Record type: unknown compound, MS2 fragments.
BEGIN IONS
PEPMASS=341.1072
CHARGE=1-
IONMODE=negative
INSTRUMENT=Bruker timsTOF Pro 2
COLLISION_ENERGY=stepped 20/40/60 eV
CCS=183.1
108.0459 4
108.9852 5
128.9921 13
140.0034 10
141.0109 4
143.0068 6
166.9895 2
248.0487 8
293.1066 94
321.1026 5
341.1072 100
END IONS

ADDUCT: [M-H]-
NEUTRAL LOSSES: FH (hydrogen fluoride) to 321.1026
FORMULA: C16H20ClFN2O3
GROUPS: carboxylic acid; amide; tertiary amine; benzene ring; piperidine; aryl fluoride; aryl chloride
SMILES: CN(C)C(=O)C1CCC(C(=O)O)N(Cc2ccc(Cl)cc2F)C1
